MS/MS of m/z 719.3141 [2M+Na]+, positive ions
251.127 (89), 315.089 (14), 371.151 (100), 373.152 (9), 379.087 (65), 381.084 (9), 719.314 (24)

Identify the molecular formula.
C17H24N4O2S
For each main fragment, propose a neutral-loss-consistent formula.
371.151 C17H24N4NaO2S+, 315.089 C13H16N4NaO2S+, 251.127 C13H16N4Na+
Functional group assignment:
sulfone; pyridine; piperidine; pyrazole
Report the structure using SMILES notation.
CC(C)(C)S(=O)(=O)c1ccc(N2CCC(n3cccn3)CC2)cn1
So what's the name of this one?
2-(2-methylpropane-2-sulfonyl)-5-[4-(1H-pyrazol-1-yl)piperidin-1-yl]pyridine
MS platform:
Bruker timsTOF Pro 2
CE:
20/40/60 eV combined
CCS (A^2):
253.0
